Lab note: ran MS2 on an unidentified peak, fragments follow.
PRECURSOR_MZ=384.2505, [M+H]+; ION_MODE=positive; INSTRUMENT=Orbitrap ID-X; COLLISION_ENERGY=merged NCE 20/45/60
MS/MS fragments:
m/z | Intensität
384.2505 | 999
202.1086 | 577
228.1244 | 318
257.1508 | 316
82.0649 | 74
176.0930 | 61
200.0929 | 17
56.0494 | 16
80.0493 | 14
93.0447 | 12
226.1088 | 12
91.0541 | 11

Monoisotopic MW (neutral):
383.2434
Ion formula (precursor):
C20H30N7O+
Formula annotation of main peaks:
257.1508 C13H17N6+; 228.1244 C12H14N5+; 202.1086 C10H12N5+
Composition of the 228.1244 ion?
C12H14N5+
m/z 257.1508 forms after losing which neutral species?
C7H13NO
Proposed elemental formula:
C20H29N7O
Calculate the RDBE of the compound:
10
Functional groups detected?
amide, tertiary amine, aniline nitrogen, piperidine, piperazine, pyrazole, pyrimidine
In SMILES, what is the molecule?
Cc1nc(N2CCN(CC(=O)N3CCC(C)CC3)CC2)cc(-n2cccn2)n1
